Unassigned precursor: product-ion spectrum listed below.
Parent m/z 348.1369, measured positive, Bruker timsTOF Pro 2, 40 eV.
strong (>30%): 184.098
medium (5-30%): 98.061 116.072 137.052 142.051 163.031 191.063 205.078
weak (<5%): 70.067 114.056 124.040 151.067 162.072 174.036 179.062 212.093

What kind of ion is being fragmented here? [M+H]+
Theoretical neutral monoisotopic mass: 347.1281
Ion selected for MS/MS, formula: C17H19FN3O4+
What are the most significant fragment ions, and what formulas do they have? 137.052 C7H6FN2+; 116.072 C5H10NO2+; 98.061 C5H8NO+
Formula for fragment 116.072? C5H10NO2+
What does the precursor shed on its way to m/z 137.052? C10H13NO4
Which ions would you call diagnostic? 70.067 = pyrrolinium (proline/pyrrolidine immonium)
From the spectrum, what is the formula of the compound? C17H18FN3O4
Candidate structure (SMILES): O=C(O)C1CCN(C(=O)CCCc2nc(-c3ccc(F)cc3)no2)C1
So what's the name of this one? 1-{4-[3-(4-fluorophenyl)-1,2,4-oxadiazol-5-yl]butanoyl}pyrrolidine-3-carboxylic acid
